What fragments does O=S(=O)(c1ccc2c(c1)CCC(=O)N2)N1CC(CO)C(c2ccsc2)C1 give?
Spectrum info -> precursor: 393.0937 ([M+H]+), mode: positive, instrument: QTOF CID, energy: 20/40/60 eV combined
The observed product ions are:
strong (>30%): 118.0657 146.0607 162.0556 210.0227 393.0949
medium (5-30%): 91.0551 134.0607 137.0424
CCS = 192.5
